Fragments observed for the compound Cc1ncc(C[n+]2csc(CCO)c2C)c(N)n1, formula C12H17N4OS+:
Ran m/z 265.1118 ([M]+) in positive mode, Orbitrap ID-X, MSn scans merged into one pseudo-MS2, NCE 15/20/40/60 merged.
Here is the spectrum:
42.0338|0.39
54.0338|0.10
65.0385|0.02
70.9949|0.03
80.0493|0.03
81.0446|0.33
112.0215|0.09 [C5H6NS+]
113.0293|0.24 [C5H7NS+]
122.0712|1.00 [C6H8N3+]
126.0372|0.08 [C6H8NS+]
144.0477|0.50 [C6H10NOS+]
265.1118|0.03 [C12H17N4OS+]
